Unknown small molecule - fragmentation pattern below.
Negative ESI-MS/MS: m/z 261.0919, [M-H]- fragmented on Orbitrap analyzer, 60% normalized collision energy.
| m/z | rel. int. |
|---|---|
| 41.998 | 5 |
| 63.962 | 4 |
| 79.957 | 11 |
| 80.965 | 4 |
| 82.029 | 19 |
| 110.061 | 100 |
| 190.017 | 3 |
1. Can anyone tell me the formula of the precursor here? C10H17N2O4S-
2. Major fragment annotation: 190.017 C6H8NO4S-; 110.061 C6H8NO-; 82.029 C4H4NO-; 79.957 O3S-; 63.962 O2S-
3. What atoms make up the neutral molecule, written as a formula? C10H18N2O4S
4. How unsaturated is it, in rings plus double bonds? 3
5. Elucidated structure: C1CCN(S(=O)(=O)NC2CCC(C(=O)O)C2)C1
